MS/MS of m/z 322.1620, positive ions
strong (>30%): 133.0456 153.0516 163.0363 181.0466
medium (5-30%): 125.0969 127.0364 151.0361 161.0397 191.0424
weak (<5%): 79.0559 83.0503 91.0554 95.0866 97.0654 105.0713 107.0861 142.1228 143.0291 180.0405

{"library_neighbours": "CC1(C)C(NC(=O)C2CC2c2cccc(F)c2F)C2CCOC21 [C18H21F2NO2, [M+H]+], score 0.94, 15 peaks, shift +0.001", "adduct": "[M+H]+", "formula": "C18H21F2NO2", "smiles": "CC1(C)C(NC(=O)C2CC2c2ccc(F)cc2F)C2CCOC21", "instrument": "Bruker timsTOF Pro 2", "collision_energy": "40 eV", "ccs": "173.3"}
